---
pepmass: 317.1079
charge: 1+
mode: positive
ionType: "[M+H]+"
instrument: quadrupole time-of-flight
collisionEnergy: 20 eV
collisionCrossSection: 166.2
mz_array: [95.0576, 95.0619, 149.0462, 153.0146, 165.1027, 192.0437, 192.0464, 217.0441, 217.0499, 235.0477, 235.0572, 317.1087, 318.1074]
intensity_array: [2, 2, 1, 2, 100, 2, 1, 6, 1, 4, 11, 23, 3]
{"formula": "C15H16N4O2S", "smiles": "Cn1cc(C2OCCCC2NC(=O)c2sccc2C#N)cn1"}
